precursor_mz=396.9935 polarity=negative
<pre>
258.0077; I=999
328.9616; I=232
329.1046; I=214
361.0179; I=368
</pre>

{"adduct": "[M-H]-", "candidate_formulas": "C15H12Cl2N4O3S (+0.2 ppm), C13H10N4O7S2 (+4.2 ppm), C16H7ClN6O3S (+4.7 ppm); 128 CHNOPSFCl formulas within 5 ppm", "formula": "C15H12Cl2N4O3S", "fragments": "361.0179 C15H10ClN4O3S-", "smiles": "COCc1nnc(NC(=O)c2c(-c3c(Cl)cccc3Cl)noc2C)s1", "instrument": "Orbitrap ID-X", "collision_energy": "30% (normalized)"}
